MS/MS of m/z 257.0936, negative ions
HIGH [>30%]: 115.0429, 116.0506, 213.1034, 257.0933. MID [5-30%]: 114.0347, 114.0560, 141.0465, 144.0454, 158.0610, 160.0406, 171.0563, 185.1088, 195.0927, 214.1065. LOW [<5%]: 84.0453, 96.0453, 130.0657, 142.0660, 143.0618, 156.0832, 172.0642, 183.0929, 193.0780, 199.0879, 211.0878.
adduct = [M-H]-
candidate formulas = C14H14N2O3 (+1.7 ppm), C8H20Cl2N4O (-2.1 ppm), C11H18ClF3O (+4.1 ppm), C6H19ClN6OS (-8.1 ppm), C9H20FO5P (-9.2 ppm); 25 CHNOPSFCl formulas within 10 ppm
formula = C14H14N2O3
fragments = 213.1034 C13H13N2O-; 171.0563 C10H7N2O-; 158.0610 C10H8NO-; 116.0506 C8H6N-; 115.0429 C8H5N-
groups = carboxylic acid; amide; benzene ring; indole
smiles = C=CCN(CC(=O)O)C(=O)c1cccc2[nH]ccc12
instrument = Bruker timsTOF Pro 2
collision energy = stepped 20/40/60 eV
ccs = 164.0
